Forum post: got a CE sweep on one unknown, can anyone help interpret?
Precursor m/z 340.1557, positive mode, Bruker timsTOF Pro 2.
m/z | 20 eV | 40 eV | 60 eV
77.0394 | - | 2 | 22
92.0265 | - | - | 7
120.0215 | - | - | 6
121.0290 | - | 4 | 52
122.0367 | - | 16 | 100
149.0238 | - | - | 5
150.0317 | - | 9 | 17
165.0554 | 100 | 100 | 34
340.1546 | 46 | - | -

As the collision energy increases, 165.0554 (C9H9O3+) gives way to 122.0367 (C7H6O2+) as the dominant ion.
adduct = [M+H]+
fragments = 165.0554 C9H9O3+; 122.0367 C7H6O2+; 121.0290 C7H5O2+; 77.0394 C6H5+
formula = C20H21NO4
smiles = COc1cccc(C(=O)N2CCC3(C2)OCc2ccccc23)c1OC
